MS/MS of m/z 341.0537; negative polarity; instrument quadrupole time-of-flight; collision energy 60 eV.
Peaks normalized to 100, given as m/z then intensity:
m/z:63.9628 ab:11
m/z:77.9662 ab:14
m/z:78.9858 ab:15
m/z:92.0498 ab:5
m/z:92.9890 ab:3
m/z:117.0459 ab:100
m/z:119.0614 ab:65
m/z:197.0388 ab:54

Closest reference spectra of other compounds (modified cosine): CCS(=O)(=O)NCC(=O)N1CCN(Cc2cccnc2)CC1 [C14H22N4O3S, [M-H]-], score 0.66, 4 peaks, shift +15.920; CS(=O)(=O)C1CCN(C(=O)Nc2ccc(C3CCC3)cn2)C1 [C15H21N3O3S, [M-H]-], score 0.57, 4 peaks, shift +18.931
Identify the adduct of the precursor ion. [M-H]-
Provide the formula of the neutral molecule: C15H16ClFN2O2S
Composition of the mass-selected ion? C15H15ClFN2O2S-
Please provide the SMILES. c1(CNc2ccc(CNS(C)(=O)=O)cc2)ccc(Cl)c(F)c1
Assigned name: N-[(4-{[(4-chloro-3-fluorophenyl)methyl]amino}phenyl)methyl]methanesulfonamide
